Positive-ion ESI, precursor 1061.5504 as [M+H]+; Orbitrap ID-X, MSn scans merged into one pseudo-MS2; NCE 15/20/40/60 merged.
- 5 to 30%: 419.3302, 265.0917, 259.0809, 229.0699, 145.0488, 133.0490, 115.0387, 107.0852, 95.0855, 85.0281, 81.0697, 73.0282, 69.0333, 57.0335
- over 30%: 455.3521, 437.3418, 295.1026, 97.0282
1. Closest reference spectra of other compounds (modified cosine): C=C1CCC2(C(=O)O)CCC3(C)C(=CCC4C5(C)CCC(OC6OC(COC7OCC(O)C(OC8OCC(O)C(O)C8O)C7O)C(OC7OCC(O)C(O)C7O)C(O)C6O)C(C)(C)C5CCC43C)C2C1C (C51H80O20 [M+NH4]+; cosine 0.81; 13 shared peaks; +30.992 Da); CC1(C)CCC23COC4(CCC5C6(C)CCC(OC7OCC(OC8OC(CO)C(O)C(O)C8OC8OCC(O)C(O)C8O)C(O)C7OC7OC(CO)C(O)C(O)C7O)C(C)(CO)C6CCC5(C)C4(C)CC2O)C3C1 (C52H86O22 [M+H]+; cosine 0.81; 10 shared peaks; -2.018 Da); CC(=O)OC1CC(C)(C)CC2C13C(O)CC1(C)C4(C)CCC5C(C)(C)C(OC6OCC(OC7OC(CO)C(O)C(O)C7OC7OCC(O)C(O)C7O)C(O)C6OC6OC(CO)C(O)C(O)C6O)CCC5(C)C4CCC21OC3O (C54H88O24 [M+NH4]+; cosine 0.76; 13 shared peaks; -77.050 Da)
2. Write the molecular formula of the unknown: C52H84O22
3. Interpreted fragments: 455.3521 C30H47O3+; 437.3418 C30H45O2+; 295.1026 C11H19O9+; 265.0917 C10H17O8+; 97.0282 C5H5O2+
4. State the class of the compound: Lipids and lipid-like molecules > Prenol lipids
5. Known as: Ardisiacrispin A
6. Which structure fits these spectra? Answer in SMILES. C12CCC34OCC5(CCC(C)(C=O)CC53)C(O)CC4(C)C1(C)CCC1C(C)(C)C(OC3OCC(OC4OC(CO)C(O)C(O)C4OC4OCC(O)C(O)C4O)C(O)C3OC3OC(CO)C(O)C(O)C3O)CCC12C
7. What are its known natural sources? Cyclamen coum, Ardisia crenata, Cyclamen repandum and 17 more
